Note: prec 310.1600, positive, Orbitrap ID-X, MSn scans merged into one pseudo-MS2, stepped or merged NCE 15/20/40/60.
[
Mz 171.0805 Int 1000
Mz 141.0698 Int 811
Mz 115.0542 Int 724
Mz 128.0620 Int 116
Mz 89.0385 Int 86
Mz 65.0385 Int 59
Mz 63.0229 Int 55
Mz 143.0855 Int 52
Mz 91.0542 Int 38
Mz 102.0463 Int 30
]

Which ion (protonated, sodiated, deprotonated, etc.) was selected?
[M+H]+
Proposed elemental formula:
C20H20FNO
Product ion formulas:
171.0805 C12H11O+, 143.0855 C11H11+, 141.0698 C11H9+, 128.0620 C10H8+, 115.0542 C9H7+, 91.0542 C7H7+, 89.0385 C7H5+
Substructures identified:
methoxy; secondary amine; benzene ring; aryl fluoride
Which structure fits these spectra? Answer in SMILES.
COc1ccc2ccccc2c1CNCCc1ccccc1F
